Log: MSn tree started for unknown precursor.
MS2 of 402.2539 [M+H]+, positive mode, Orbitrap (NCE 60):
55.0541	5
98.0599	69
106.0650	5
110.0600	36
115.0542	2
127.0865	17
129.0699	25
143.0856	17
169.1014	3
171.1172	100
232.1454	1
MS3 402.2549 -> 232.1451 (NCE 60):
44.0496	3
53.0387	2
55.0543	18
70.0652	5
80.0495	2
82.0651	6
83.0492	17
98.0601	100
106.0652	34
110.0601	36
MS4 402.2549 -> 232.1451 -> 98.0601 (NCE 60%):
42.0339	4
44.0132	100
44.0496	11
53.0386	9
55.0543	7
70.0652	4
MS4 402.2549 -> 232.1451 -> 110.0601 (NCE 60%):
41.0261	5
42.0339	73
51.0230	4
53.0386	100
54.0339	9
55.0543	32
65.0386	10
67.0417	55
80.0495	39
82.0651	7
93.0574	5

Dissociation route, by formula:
C26H32N3O+ -(C13H14)-> C13H18N3O+ -(C8H10N2)-> C5H8NO+
C26H32N3O+ -(C13H14)-> C13H18N3O+ -(C7H10N2)-> C6H8NO+
What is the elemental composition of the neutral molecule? C26H31N3O. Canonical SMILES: O=C1NCN(c2ccccc2)C12CCN(C1CCC3CCCc4cccc1c43)CC2.
